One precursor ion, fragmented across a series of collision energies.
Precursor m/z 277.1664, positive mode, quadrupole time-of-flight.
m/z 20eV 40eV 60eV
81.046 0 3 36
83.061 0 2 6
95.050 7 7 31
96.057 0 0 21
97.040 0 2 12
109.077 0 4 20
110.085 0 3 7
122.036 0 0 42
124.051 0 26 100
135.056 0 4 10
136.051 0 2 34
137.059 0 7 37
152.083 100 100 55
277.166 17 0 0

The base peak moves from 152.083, C7H10N3O+, at the lowest energy to 124.051, C5H6N3O+, at the highest.
ADDUCT	[M+H]+
FRAGMENTS	152.083 C7H10N3O+, 137.059 C8H9O2+, 136.051 C6H6N3O+, 135.056 C7H7N2O+, 124.051 C5H6N3O+, 122.036 C5H4N3O+, 109.077 C6H9N2+, 97.040 C4H5N2O+
FORMULA	C14H20N4O2
SMILES	O=C(Nc1cn(C)nc1CC)N(C)C(C)c1ccco1
